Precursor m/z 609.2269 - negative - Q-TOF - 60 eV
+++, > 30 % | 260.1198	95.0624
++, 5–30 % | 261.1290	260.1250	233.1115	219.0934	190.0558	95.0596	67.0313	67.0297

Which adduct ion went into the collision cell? [2M-H]-. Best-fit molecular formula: C15H16FN3O3. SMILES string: CCn1cc(C(=O)NC(C(=O)O)c2ccc(F)c(C)c2)cn1.
